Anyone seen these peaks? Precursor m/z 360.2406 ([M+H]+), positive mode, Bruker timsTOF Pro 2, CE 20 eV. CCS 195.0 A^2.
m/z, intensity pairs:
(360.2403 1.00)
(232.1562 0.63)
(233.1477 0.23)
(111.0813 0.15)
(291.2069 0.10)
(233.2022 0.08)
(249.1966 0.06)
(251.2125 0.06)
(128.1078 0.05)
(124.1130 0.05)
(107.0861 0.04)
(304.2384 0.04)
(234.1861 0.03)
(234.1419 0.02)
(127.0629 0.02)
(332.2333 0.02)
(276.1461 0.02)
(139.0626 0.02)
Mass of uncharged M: 359.2321
What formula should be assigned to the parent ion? C19H30N5O2+
Top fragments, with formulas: 251.2125 C15H27N2O+; 249.1966 C15H25N2O+; 233.2022 C15H25N2+; 232.1562 C12H18N5+; 111.0813 C7H11O+
Formula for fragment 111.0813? C7H11O+
Determine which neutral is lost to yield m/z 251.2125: C4H3N3O
Which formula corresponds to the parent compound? C19H29N5O2
RDBE: 8
Substructure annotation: amide, pyrrolidine
What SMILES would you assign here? C1CCC12CC(CNC(=O)C1(C(C)C)CC1)N(C(=O)c1cn(C)nn1)C2
